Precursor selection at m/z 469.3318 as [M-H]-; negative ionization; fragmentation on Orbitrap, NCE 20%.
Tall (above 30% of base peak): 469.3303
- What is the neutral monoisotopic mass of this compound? 470.3396
- From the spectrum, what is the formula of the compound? C30H46O4
